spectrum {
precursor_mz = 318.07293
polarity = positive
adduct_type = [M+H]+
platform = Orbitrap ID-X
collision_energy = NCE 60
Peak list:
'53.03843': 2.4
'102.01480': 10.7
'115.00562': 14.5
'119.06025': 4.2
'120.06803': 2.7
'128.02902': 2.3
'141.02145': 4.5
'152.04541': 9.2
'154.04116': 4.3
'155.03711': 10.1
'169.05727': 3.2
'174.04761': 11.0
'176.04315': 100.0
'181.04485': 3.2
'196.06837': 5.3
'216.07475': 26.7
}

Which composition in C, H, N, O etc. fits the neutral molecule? C12H11ClF3N5. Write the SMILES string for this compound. FC(F)(F)c1cc(N2CC(Cn3cc(Cl)cn3)C2)ncn1. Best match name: 4-{3-[(4-chloro-1H-pyrazol-1-yl)methyl]azetidin-1-yl}-6-(trifluoromethyl)pyrimidine.
